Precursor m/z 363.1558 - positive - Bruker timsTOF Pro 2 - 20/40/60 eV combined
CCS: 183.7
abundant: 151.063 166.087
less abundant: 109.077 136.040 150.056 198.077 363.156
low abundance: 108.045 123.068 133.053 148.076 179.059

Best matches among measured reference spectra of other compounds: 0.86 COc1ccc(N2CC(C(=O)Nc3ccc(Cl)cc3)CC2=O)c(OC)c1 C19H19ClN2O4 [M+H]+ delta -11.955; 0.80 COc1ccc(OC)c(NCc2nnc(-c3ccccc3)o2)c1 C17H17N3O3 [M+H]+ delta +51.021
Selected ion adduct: [M+H]+
Candidate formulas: C18H22N2O6 (+2.0 ppm), C10H25F2N6O2PS (+5.5 ppm), C9H25ClFN8O2P (-7.0 ppm), C15H23F5O4 (-8.6 ppm); 90 CHNOPSFCl formulas within 10 ppm
Deduce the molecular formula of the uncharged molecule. C18H22N2O6
Major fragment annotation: 166.087 C9H12NO2+, 151.063 C8H9NO2+, 150.056 C8H8NO2+
Structure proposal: COc1ccc(N2CC(C(=O)N3CCCC3C(=O)O)CC2=O)c(OC)c1
